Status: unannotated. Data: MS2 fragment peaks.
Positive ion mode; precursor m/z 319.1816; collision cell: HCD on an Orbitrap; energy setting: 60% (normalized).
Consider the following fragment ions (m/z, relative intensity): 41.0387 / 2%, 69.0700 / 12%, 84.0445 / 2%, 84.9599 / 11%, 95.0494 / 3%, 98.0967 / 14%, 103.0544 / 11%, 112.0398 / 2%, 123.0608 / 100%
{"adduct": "[M+H]+", "neutral_mass": "318.1744", "precursor_ion": "C18H24FN2O2+", "fragments": "123.0608 C8H8F+, 103.0544 C8H7+, 98.0967 C6H12N+, 69.0700 C5H9+", "formula": "C18H23FN2O2", "rdbe": "8", "groups": "amide; lactam; benzene ring; aryl fluoride", "smiles": "Cc1cccc(F)c1CNC(=O)C1CC(=O)N(C2CCCC2)C1"}
